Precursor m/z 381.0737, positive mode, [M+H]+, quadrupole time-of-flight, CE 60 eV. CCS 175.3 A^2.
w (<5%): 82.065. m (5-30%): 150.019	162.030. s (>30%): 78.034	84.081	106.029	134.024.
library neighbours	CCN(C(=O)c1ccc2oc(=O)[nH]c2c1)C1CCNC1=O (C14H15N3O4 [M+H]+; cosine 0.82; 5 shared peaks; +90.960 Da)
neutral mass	380.0654
formula	C14H15F3N2O5S
fragments	134.024 C7H4NO2+; 106.029 C6H4NO+; 84.081 C5H10N+; 82.065 C5H8N+; 78.034 C5H4N+
groups	sulfonamide, benzene ring, piperidine, trifluoromethyl
smiles	O=c1[nH]c2ccc(S(=O)(=O)N3CCCC(OCC(F)(F)F)C3)cc2o1
